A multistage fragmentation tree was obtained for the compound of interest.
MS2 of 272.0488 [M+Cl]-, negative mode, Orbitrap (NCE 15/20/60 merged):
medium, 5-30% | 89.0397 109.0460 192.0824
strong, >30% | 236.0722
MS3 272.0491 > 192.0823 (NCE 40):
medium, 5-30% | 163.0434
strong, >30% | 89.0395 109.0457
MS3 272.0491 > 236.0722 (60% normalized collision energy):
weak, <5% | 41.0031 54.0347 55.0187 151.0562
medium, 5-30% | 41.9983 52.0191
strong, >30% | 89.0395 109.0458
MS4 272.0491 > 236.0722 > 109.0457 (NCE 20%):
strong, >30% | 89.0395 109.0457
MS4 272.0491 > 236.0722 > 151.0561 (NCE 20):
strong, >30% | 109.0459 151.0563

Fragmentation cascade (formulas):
C12H12ClFNO3- -(CHClO2)-> C11H11FNO-
C12H12ClFNO3- -(ClH)-> C12H11FNO3- -(C5H5NO3)-> C7H6F-
Question: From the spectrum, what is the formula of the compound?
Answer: C12H12FNO3
Question: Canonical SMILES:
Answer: C1(NC(=O)c2cc(C)cc(F)c2)(C(=O)O)CC1
